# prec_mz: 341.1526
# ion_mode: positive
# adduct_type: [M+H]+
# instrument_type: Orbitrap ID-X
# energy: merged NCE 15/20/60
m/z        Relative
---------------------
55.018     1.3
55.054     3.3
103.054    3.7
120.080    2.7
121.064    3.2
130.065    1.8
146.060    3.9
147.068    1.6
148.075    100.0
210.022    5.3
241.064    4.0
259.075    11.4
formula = C16H24N2O4S
smiles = CN(C1CCCCC1)S(=O)(=O)Nc1cccc(CCC(=O)O)c1
